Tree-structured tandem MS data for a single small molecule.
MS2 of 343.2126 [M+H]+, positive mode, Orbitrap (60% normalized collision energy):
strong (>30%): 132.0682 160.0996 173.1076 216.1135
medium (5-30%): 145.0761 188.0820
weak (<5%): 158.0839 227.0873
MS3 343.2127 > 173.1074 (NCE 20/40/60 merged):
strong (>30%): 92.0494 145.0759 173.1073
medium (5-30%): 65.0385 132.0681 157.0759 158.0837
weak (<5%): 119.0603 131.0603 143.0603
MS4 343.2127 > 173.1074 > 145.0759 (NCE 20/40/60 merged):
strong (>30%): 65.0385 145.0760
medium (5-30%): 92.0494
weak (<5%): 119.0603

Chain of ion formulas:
C19H27N4O2+ -(C8H14N2O2)-> C11H13N2+ -(C2H4)-> C9H9N2+
{"formula": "C19H26N4O2", "smiles": "CCn1c(CCNC(=O)N2CCC3(CCO3)CC2)nc2ccccc21"}
